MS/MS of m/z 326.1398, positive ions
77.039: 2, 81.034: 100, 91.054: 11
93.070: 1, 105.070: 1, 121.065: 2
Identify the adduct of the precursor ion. [M+H]+. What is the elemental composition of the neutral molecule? C19H19NO4. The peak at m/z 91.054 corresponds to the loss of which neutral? C12H13NO4. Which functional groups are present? amide, benzene ring, furan. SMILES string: Cc1ccc(OCC(=O)N(Cc2ccco2)Cc2ccco2)cc1. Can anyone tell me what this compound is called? N,N-bis[(furan-2-yl)methyl]-2-(4-methylphenoxy)acetamide. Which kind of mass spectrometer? Bruker timsTOF Pro 2. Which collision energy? 60 eV. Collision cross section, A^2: 178.6.
